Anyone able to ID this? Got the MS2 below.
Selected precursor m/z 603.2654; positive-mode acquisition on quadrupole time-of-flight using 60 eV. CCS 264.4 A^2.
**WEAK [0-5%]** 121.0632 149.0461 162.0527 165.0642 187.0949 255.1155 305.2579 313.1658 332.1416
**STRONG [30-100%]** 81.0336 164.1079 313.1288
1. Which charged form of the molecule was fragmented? [2M+Na]+
2. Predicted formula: C14H18N4O3
3. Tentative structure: COC(=O)c1cn(C2CCN(Cc3ccco3)CC2)nn1
